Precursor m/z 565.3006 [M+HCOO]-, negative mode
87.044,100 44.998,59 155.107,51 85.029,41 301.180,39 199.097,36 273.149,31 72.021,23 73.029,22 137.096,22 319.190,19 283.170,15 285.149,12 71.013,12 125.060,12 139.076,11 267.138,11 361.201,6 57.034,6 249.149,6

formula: C29H44O8
fragments: 301.180 C19H25O3-, 155.107 C9H15O2-, 87.044 C4H7O2-, 85.029 C4H5O2-, 44.998 CHO2-
rdbe: 8
class: Prenol lipids / Triterpenoids
groups: lactone; ketone; alcohol; steroid-type tetracycle
smiles: CC1OC(=O)C(C)C1CC(O)C(C)(O)C1CCC2(O)C3=CC(=O)C4CC(O)C(O)CC4(C)C3CCC12C
name: Cyasterone
main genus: Ajuga
instrument: Orbitrap ID-X
collision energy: NCE 60
